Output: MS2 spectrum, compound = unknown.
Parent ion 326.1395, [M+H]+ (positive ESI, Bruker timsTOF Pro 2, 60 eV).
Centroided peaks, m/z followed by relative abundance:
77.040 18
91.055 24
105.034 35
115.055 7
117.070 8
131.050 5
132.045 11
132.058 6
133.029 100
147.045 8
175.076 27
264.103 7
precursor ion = C19H20NO4+
fragments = 175.076 C11H11O2+; 133.029 C8H5O2+; 105.034 C7H5O+
formula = C19H19NO4
rdbe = 11
smiles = CC1(C)COc2c(C(=O)Nc3cccc(CC(=O)O)c3)cccc21
